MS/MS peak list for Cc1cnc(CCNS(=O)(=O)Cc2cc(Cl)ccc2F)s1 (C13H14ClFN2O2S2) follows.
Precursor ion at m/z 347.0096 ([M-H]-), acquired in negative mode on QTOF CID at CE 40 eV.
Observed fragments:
mz: [201.9747, 154.0062, 126.0111, 112.0216, 110.0072]
intensity: [26, 28, 11, 100, 51]
assignment: ["C7H5ClNO2S-", null, null, "C5H6NS-", "C5H4NS-"]
Ion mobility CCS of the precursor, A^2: 183.8
